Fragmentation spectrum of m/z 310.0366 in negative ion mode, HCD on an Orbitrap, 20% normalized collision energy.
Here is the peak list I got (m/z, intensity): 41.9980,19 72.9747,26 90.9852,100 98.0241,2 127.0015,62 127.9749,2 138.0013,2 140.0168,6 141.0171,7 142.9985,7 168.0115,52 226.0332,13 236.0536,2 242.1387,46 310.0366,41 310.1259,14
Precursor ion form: [M-H]-. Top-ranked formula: C14H14FNO2S2. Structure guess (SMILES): C(=O)(CSc1ccc(F)cc1)NCC(O)c1ccsc1.
